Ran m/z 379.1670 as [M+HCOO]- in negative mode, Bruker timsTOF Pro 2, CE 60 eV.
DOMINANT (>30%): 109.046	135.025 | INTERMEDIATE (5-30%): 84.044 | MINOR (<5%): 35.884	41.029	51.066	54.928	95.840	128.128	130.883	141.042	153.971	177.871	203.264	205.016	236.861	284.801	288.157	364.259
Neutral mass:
334.1693
Calculated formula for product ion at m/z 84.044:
C4H6NO-
What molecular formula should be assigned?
C18H23FN2O3
Groups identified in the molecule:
amide; benzene ring; piperidine; aryl fluoride
Structure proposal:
NC(=O)C1CCOC1C1CCN(C(=O)Cc2ccccc2F)CC1
